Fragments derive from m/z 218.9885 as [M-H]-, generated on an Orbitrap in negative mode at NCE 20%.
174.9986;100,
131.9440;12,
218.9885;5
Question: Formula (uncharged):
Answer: C8H9ClO3S
Question: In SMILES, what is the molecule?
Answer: CC(C)Oc1cc(C(=O)O)sc1Cl
